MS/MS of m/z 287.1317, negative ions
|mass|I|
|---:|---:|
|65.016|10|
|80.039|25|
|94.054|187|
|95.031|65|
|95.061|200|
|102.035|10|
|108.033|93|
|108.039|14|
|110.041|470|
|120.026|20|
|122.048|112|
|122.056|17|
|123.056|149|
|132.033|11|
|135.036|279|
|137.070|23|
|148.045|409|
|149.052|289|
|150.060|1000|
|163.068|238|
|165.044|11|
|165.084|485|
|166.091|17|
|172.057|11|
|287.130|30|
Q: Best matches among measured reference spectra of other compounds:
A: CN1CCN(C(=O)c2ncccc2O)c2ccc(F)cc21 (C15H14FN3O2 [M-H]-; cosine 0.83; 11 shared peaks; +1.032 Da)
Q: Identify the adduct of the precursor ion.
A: [M-H]-
Q: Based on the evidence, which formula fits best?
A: C15H17FN4O
Q: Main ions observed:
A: 165.084 C9H10FN2-; 150.060 C8H7FN2-; 110.041 C6H5FN-
Q: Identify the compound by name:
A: 1-(2-ethyl-1H-imidazole-4-carbonyl)-6-fluoro-4-methyl-1,2,3,4-tetrahydroquinoxaline
Q: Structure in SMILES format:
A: CCc1nc(C(=O)N2CCN(C)c3cc(F)ccc32)c[nH]1
Q: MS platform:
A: Bruker timsTOF Pro 2
Q: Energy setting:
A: 40 eV
Q: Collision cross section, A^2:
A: 169.8
